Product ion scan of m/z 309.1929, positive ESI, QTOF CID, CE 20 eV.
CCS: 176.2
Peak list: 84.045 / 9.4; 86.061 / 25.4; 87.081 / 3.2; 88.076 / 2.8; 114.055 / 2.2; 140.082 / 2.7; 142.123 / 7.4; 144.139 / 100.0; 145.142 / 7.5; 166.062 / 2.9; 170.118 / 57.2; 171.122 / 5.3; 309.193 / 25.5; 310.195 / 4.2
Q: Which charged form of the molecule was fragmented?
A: [M+H]+
Q: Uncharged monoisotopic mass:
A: 308.1848
Q: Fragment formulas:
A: 170.118 C9H16NO2+, 144.139 C8H18NO+, 142.123 C8H16NO+, 86.061 C4H8NO+, 84.045 C4H6NO+
Q: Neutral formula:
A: C15H24N4O3
Q: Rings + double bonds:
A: 6
Q: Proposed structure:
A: CC(C)C1CN(C(=O)NCc2noc(C3CC3)n2)CCCO1
Q: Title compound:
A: N-[(5-cyclopropyl-1,2,4-oxadiazol-3-yl)methyl]-2-(propan-2-yl)-1,4-oxazepane-4-carboxamide
